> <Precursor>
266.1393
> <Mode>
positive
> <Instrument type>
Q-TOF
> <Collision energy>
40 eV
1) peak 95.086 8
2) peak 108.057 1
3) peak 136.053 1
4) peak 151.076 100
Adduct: [M+H]+. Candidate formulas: C11H20FNO5 (-2.0 ppm), C14H19NO4 (+2.3 ppm), C12H21F2NOS (+3.1 ppm), C15H20FNS (+7.4 ppm); 13 CHNOPSFCl formulas within 10 ppm. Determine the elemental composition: C14H19NO4. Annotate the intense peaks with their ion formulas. 151.076 C9H11O2+; 95.086 C7H11+. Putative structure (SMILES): CCc1cc(C(=O)N2CCC(C(=O)O)C2)oc1CC. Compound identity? 1-(4,5-diethylfuran-2-carbonyl)pyrrolidine-3-carboxylic acid.
